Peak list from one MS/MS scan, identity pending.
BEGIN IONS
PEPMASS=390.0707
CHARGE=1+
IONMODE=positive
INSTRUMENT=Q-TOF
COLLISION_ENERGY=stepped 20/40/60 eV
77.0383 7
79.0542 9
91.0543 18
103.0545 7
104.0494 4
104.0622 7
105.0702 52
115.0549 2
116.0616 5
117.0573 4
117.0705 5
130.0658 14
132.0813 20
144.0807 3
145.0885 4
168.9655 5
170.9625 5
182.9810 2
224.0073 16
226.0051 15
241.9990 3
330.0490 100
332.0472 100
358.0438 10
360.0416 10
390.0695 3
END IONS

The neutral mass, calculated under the [M+H]+ assumption, is 390.0707 - 1.0073 = 389.0634 Da.
Allowing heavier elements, C19H20BrNO3 fits at +2.0 ppm (RDBE 10).
Product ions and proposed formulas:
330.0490 C17H17BrNO+, loss of C2H4O2
224.0073 C10H11BrN+, loss of C9H10O3
132.0813 C9H10N+, loss of C10H11BrO3
105.0702 C8H9+, loss of C11H12BrNO3
91.0543 C7H7+, loss of C12H14BrNO3; benzyl/tropylium
Rough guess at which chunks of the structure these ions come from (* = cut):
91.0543 *C(*)c1ccccc1
Confirmed: COC(C(=O)N1CCOC(c2ccc(Br)cc2)C1)c1ccccc1 (C19H20BrNO3).
Note: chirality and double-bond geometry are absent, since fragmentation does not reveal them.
